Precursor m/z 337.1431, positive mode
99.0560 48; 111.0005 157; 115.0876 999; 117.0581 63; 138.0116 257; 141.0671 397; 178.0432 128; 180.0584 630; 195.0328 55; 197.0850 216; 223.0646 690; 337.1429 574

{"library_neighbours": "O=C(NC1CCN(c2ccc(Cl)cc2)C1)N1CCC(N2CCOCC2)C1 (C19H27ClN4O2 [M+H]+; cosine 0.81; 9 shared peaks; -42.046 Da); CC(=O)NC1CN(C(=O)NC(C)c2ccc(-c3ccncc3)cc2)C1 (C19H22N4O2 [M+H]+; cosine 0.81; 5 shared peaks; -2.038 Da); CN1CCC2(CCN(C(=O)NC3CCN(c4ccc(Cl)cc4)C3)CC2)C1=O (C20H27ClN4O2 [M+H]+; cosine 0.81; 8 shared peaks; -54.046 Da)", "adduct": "[M+H]+", "candidate_formulas": "C9H20F4N6OS (+0.8 ppm), C16H21ClN4O2 (+1.5 ppm), C14H26ClN2O3P (-3.4 ppm), C15H22F2O6 (-7.8 ppm), C11H23F3N2O4S (+8.2 ppm); 63 CHNOPSFCl formulas within 10 ppm", "formula": "C16H21ClN4O2", "groups": "amide, aniline nitrogen, urea, benzene ring, pyrrolidine, aryl chloride", "smiles": "CC(=O)NC1CN(C(=O)NC2CCN(c3ccc(Cl)cc3)C2)C1", "instrument": "Bruker timsTOF Pro 2", "collision_energy": "20/40/60 eV combined", "ccs": "179.2"}
